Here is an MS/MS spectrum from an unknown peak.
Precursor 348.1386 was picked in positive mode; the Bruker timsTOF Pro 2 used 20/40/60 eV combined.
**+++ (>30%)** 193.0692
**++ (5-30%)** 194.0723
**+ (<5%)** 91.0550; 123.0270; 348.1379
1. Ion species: [M+H]+
2. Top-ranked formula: C17H21N3O3S
3. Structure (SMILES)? O=C(c1csc(C2CCCCC2)c1)N1CCOCC1c1ncon1
